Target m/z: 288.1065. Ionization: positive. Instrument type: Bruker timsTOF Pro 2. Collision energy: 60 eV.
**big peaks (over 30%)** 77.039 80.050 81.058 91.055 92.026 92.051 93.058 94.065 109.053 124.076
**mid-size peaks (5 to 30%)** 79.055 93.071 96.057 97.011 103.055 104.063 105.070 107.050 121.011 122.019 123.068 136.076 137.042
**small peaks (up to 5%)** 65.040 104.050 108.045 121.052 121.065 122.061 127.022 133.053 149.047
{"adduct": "[M+H]+", "formula": "C16H17NO2S", "smiles": "COc1cccc(NC(=O)CSc2ccc(C)cc2)c1"}
